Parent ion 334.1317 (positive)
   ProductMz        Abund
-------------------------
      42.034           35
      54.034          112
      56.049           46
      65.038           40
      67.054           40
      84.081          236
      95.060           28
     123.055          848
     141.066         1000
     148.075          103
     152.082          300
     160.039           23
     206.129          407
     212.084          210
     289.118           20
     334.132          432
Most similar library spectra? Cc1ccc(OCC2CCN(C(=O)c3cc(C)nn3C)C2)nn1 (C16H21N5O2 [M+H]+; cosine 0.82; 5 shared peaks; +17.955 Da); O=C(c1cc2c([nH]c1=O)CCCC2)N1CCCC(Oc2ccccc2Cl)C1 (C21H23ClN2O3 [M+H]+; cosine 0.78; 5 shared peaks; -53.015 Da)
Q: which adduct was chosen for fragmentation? [M+H]+
Anyone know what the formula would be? C17H20ClN3O2
Main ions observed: 212.084 C11H15ClNO+, 206.129 C11H16N3O+, 152.082 C7H10N3O+, 123.055 C6H7N2O+, 84.081 C5H10N+
Top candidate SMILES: c1(C)c(C(=O)N2CCC(Oc3ccccc3Cl)CC2)n[nH]c1C
Which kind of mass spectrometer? Orbitrap ID-X
Which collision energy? stepped or merged NCE 20/30/60
